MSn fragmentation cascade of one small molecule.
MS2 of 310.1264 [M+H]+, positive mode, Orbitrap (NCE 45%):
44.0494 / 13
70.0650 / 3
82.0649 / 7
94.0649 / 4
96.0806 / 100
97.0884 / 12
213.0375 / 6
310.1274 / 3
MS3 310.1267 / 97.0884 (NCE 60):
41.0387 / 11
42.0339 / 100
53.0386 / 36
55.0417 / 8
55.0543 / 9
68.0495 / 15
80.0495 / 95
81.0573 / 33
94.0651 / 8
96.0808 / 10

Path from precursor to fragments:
C19H20NOS+, minus C13H9OS gives C6H11N+
formula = C19H19NOS
name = ketotifen
smiles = CN1CCC(=C2c3ccccc3CC(=O)c3sccc32)CC1
